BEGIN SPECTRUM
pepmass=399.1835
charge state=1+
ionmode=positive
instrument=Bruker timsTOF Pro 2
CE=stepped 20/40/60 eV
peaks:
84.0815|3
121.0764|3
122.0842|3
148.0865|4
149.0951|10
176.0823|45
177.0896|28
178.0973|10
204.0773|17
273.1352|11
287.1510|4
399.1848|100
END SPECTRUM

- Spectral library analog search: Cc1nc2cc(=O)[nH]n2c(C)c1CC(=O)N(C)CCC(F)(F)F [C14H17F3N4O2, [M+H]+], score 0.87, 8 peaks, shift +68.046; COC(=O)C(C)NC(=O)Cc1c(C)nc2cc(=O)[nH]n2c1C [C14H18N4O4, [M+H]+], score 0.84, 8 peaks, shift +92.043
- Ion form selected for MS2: [M+H]+
- Exact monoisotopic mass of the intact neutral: 398.1754
- Formula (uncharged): C21H23FN4O3
- Peak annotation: 204.0773 C10H10N3O2+, 178.0973 C9H12N3O+, 176.0823 C9H10N3O+, 149.0951 C10H13O+, 148.0865 C8H10N3+
- Which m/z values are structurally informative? 84.0815 = tetrahydropyridinium (piperidine type)
- Contained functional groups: amide, benzene ring, piperidine, pyrazole, pyrimidine, aryl fluoride
- Any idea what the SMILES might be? Cc1nc2cc(=O)[nH]n2c(C)c1CC(=O)N1CCC(Oc2ccc(F)cc2)CC1
